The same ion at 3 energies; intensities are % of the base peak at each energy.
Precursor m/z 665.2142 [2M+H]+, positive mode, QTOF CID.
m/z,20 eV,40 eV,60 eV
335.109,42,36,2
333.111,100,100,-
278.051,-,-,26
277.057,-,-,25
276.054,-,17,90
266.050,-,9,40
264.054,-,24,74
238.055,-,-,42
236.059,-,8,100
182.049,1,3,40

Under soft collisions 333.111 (C16H18ClN4O2+) leads; under hard collisions 236.059 (C11H11ClN3O+) leads.
- Assign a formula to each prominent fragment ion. 333.111 C16H18ClN4O2+; 276.054 C13H11ClN3O2+; 264.054 C12H11ClN3O2+; 236.059 C11H11ClN3O+; 182.049 C8H9ClN3+
- MolecularFormula: C16H17ClN4O2
- Name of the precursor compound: N-(5-chloro-1-methyl-1H-1,3-benzodiazol-2-yl)-1-cyclopropyl-5-oxopyrrolidine-3-carboxamide
- Propose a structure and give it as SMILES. C(=O)(Nc1nc2cc(Cl)ccc2n1C)C1CC(=O)N(C2CC2)C1
